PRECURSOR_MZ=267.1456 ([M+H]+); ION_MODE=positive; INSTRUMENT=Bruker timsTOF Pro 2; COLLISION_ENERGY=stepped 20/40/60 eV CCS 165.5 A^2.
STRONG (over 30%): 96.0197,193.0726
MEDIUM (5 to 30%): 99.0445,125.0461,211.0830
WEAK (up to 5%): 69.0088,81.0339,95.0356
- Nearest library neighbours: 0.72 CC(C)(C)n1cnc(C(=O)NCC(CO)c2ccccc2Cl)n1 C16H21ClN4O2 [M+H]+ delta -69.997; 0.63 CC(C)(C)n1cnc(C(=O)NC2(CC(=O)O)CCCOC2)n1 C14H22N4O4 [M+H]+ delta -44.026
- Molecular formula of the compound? C12H18N4O3
- Fragment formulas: 211.0830 C8H11N4O3+; 193.0726 C8H9N4O2+; 125.0461 C4H5N4O+; 99.0445 C5H7O2+; 96.0197 C3H2N3O+; 81.0339 C5H5O+
- Which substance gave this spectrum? 1-{[(1-tert-butyl-1H-1,2,4-triazol-3-yl)formamido]methyl}cyclopropane-1-carboxylic acid
- Proposed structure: n1cn(C(C)(C)C)nc1C(=O)NCC1(C(=O)O)CC1
